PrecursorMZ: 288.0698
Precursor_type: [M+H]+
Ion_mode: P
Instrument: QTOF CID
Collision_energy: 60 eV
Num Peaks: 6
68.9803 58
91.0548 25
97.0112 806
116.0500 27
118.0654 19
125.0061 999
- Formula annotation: C15H13NO3S
- Functional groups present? carboxylic acid; amide; benzene ring; thiophene
- Connectivity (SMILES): Cc1cscc1C(=O)N1CC(C(=O)O)c2ccccc21
